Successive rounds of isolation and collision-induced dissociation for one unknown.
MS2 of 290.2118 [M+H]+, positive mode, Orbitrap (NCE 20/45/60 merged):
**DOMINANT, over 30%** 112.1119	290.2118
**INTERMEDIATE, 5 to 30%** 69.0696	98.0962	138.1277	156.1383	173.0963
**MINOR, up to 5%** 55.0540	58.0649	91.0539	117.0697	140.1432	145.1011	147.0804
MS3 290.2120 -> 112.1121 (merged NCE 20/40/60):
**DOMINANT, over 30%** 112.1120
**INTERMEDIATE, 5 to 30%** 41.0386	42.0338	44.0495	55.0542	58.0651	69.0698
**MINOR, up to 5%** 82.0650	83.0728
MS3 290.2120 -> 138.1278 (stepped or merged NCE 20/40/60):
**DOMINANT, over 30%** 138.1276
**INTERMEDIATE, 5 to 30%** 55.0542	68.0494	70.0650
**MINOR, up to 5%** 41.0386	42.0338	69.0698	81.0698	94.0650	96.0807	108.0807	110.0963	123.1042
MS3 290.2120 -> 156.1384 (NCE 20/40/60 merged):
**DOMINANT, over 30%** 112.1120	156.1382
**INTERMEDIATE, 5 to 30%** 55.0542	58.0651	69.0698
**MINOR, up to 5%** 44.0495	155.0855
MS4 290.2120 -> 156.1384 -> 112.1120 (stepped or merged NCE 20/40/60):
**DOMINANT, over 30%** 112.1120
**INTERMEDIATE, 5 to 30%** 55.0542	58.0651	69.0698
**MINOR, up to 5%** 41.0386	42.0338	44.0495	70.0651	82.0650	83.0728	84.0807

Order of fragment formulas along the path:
C18H28NO2+ -(C11H14O2)-> C7H14N+
C18H28NO2+ -(C9H12O2)-> C9H16N+
C18H28NO2+ -(C9H10O)-> C9H18NO+ -(C2H4O)-> C7H14N+
Question: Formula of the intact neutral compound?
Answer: C18H27NO2
Question: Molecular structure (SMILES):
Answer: C1(C)CCCN(CC(O)COc2ccc3c(c2)CCC3)C1
